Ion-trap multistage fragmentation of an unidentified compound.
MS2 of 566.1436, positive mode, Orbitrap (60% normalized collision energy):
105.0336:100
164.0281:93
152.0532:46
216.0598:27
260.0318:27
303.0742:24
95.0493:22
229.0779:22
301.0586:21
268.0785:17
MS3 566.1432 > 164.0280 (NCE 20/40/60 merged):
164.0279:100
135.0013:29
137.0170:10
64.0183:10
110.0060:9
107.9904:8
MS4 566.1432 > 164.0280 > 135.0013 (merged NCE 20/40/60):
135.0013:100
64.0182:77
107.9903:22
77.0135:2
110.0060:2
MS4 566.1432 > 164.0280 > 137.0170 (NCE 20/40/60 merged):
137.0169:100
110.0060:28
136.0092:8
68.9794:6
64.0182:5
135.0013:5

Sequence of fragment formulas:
C29H24N7O2S2+ -(C22H18N4O2S)-> C7H6N3S+ -(CH3N)-> C6H3N2S+
C29H24N7O2S2+ -(C22H18N4O2S)-> C7H6N3S+ -(CHN)-> C6H5N2S+
PRECURSOR_TYPE:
[M+H]+
So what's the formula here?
C29H23N7O2S2
Connectivity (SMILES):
O=C(c1ccccc1)c1ccc2nc(NC(=O)c3csc(C4CCN(c5ncnc6ccsc56)CC4)n3)[nH]c2c1
